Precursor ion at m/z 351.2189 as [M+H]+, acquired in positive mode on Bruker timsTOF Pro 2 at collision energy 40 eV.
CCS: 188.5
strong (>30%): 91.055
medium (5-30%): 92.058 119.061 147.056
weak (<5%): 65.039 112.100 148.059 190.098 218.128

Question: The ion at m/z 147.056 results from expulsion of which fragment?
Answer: C13H20N2
Question: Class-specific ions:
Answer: 91.055 = benzyl/tropylium
Question: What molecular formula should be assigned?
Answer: C21H26N4O
Question: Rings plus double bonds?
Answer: 11
Question: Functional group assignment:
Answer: amide; tertiary amine; benzene ring; pyrimidine
Question: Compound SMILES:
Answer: CC1CN(Cc2ccccc2)CCN(C(=O)c2cnc(C3CC3)nc2)C1
